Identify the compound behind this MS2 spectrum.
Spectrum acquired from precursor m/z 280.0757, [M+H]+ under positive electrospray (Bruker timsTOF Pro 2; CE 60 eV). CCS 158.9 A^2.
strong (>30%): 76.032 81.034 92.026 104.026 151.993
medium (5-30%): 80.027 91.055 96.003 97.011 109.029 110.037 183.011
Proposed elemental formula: C12H13N3O3S. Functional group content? amide, benzene ring, pyrazole. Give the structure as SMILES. Cn1ccc(NC(=O)c2ccccc2S(C)(=O)=O)n1.
